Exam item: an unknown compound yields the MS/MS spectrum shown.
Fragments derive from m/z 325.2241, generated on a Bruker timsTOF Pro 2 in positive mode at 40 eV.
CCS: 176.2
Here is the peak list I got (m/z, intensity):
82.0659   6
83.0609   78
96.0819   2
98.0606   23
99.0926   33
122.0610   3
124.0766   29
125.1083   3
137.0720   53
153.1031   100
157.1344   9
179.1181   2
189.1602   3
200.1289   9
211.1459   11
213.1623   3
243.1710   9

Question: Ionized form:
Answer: [M+H]+
Question: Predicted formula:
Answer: C16H28N4O3
Question: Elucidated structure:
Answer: COCC(COC)N1CCN(C(=O)CCn2cc(C)cn2)CC1
